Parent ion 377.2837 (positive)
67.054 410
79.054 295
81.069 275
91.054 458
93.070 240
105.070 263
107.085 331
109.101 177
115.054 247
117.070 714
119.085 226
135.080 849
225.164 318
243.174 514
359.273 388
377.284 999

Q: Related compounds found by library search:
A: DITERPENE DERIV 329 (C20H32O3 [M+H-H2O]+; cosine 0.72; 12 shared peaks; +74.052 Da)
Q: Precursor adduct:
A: [M+H-2H2O]+
Q: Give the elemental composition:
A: C27H40O3
Q: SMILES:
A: CC(C=CC(O)C1CC1)C1CCC2C1(C)CCCC21C2CC3=C(CC(O)CC3O)C21
Q: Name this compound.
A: suprasterol of calcipotriol
Q: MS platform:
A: Orbitrap ID-X, MSn scans merged into one pseudo-MS2
Q: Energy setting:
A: NCE 20/30/40/60 merged
